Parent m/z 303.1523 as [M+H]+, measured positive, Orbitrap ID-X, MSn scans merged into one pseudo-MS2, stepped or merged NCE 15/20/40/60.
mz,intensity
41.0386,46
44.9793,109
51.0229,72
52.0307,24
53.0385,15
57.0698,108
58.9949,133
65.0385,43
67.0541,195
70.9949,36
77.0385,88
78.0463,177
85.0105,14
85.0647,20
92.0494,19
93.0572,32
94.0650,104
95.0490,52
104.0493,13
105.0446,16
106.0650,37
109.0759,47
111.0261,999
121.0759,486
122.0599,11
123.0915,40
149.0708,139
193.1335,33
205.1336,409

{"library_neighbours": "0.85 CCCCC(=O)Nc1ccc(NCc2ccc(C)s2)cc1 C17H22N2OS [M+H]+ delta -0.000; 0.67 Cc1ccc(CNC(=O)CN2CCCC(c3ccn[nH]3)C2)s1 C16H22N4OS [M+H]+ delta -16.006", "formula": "C17H22N2OS", "diagnostic_ions": "77.0385 = phenyl, 57.0698 = butyl cation", "smiles": "Cc1ccc(CNc2cccc(NC(=O)CC(C)C)c2)s1", "name": "3-methyl-N-(3-{[(5-methyl-2-thienyl)methyl]amino}phenyl)butanamide"}
